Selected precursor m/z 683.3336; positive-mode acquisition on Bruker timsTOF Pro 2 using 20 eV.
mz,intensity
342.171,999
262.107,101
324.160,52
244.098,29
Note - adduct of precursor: [2M+H]+
What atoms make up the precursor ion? C40H47N2O8+
What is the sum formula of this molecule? C20H23NO4
Count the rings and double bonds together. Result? 10
Resolved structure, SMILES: CC1(C)CN(C(=O)c2cc3ccccc3c(=O)o2)CC2(CCCC2)O1
Structure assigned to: 3-{7,7-dimethyl-6-oxa-9-azaspiro[4.5]decane-9-carbonyl}-1H-isochromen-1-one
